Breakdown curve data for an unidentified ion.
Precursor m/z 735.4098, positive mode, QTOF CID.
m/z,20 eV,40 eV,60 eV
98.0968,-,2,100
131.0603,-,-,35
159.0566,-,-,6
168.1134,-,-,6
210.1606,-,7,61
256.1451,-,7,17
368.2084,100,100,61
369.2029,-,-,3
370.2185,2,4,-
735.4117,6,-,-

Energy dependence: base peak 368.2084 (C20H26N5O2+) at low CE -> 98.0968 (C6H12N+) at high CE.
{"adduct": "[2M+H]+", "formula": "C20H25N5O2", "smiles": "CC(C)c1nc(C2CCCCCN2C(=O)Cc2c[nH]c3ncccc23)no1", "name": "1-{2-[5-(propan-2-yl)-1,2,4-oxadiazol-3-yl]azepan-1-yl}-2-{1H-pyrrolo[2,3-b]pyridin-3-yl}ethan-1-one"}
